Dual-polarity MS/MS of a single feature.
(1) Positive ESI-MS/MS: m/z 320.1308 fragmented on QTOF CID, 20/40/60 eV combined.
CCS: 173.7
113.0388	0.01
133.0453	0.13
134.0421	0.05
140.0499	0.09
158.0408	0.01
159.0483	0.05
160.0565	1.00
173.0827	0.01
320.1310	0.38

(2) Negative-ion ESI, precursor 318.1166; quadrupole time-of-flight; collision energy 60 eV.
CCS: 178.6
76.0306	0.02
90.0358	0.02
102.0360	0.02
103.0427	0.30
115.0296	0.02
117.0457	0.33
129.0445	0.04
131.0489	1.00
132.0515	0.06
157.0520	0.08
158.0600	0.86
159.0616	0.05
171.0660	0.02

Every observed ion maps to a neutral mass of 319.1235 from 320.1308 as [M+H]+, 319.1239 from 318.1166 as [M-H]-.
- Composition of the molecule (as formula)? C18H14FN5
- What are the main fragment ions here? from the [M-H]- precursor, 158.0600 C8H6N4-; 157.0520 C8H5N4-; 129.0445 C8H5N2-
- Structure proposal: Fc1cc(CNc2cccc(-c3nnc[nH]3)c2)c2ncccc2c1
- Name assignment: N-[(6-fluoroquinolin-8-yl)methyl]-3-(4H-1,2,4-triazol-3-yl)aniline
